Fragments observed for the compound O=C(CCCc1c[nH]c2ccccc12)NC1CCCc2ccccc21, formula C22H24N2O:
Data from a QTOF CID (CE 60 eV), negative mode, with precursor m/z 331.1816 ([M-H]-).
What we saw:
mz,intensity,formula
201.103,9,C12H13N2O-
156.080,8,C11H10N-
142.066,91,C10H8N-
130.066,38,C9H8N-
128.050,4,C9H6N-
116.051,100,C8H6N-
72.046,6,C3H6NO-
70.030,5,C3H4NO-
